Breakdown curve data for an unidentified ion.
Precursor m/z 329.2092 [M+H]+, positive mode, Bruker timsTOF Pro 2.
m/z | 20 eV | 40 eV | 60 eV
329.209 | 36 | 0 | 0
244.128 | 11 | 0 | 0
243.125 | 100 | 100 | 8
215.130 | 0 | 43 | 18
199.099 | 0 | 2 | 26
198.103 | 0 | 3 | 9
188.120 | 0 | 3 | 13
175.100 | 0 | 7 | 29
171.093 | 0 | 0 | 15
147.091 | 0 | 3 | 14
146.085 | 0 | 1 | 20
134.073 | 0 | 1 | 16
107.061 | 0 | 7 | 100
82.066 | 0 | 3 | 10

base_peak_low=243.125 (C13H15N4O+); base_peak_high=107.061 (C6H7N2+)
{"fragments": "243.125 C13H15N4O+; 215.130 C12H15N4+; 199.099 C11H11N4+; 188.120 C11H14N3+; 175.100 C9H11N4+; 134.073 C7H8N3+; 107.061 C6H7N2+; 82.066 C5H8N+", "formula": "C17H24N6O", "smiles": "Cc1cc(C)nc(-n2cc(C(=O)N3CCNCC3)c(C(C)C)n2)n1", "name": "4,6-dimethyl-2-[4-(piperazine-1-carbonyl)-3-(propan-2-yl)-1H-pyrazol-1-yl]pyrimidine"}
